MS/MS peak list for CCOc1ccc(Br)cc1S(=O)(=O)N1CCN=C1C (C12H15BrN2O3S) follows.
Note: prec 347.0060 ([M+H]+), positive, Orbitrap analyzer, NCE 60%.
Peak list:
strong (>30%): 142.949 [C5H4Br+] 190.916 [C5H4BrOS+] 218.911 [C6H4BrO2S+]
medium (5-30%): 44.979 83.060 [C4H7N2+] 85.076 [C4H9N2+] 91.054 [C7H7+] 111.998 120.057 [C8H8O+] 137.005 [C7H5OS+] 138.013 [C7H6OS+]
weak (<5%): 55.042 [C3H5N+] 84.003 92.062 [C7H8+]
